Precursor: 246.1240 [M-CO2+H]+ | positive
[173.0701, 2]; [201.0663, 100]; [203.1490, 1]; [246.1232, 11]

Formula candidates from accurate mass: C14H15N3O4 (+1.0 ppm), C8H21Cl2N5O2 (-2.3 ppm), C7H20FN5O2S2 (+8.0 ppm); 33 CHNOPSFCl formulas within 10 ppm
Based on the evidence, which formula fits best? C14H15N3O4
Calculate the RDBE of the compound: 9
Top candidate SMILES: COC(=O)CNC(=O)c1cc(-c2ccc(OC)cc2)n[nH]1
Instrument: Bruker timsTOF Pro 2
Energy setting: 20 eV
CCS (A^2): 156.0
